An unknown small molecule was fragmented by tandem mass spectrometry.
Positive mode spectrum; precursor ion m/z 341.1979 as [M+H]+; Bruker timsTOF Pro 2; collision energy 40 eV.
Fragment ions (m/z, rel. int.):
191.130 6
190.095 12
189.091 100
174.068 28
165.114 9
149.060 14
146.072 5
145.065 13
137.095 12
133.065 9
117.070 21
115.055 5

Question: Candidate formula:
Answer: C19H24N4O2
Question: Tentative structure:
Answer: CN(C)c1nccc(CN2CCCC2c2cccc3c2OCCO3)n1
Question: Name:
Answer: 4-{[2-(2,3-dihydro-1,4-benzodioxin-5-yl)pyrrolidin-1-yl]methyl}-N,N-dimethylpyrimidin-2-amine
